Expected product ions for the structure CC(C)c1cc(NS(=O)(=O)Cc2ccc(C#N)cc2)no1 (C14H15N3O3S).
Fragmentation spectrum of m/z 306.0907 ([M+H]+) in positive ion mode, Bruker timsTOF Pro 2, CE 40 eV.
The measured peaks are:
above 30% of base peak: 116.050 [C8H6N+]
5-30%: 111.056 [C5H7N2O+] 89.039 [C7H5+]
below 5%: 173.037 [C6H9N2O2S+] 131.061
